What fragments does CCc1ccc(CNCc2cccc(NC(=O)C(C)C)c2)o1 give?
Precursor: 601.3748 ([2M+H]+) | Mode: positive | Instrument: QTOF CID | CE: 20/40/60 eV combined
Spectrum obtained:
strong (>30%): 109.0652 [C7H9O+] 301.1917 [C18H25N2O2+]
medium (5-30%): 176.1074 [C11H14NO+] 193.1340 [C11H17N2O+]
CCS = 237.6
